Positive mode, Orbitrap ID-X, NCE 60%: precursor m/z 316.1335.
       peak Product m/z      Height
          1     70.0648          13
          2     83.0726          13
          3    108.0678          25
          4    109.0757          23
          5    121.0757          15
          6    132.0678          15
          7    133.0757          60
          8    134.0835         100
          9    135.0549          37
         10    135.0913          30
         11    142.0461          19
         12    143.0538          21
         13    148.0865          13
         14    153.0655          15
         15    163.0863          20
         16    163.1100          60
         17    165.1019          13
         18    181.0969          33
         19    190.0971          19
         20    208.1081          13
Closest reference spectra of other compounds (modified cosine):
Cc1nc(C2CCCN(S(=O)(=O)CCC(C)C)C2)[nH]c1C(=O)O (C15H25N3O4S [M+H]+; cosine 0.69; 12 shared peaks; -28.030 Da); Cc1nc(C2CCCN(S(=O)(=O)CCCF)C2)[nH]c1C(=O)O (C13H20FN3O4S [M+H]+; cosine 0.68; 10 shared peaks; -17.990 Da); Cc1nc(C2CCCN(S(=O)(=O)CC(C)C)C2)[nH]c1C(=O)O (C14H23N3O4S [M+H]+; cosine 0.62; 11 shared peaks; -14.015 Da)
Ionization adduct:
[M+H]+
Possible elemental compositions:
C10H22FN3O5S (-0.6 ppm), C13H27ClFNS2 (+1.5 ppm), C16H20F3NS (-2.0 ppm), C13H21N3O4S (+3.0 ppm), C9H21N3O9 (-4.9 ppm); 23 CHNOPSFCl formulas within 5 ppm
Deduce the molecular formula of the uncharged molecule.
C13H21N3O4S
Peak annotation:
163.1100 C9H13N3+, 134.0835 C8H10N2+, 133.0757 C8H9N2+
Canonical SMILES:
CCCS(=O)(=O)N1CCCC(c2nc(C(=O)O)c(C)[nH]2)C1
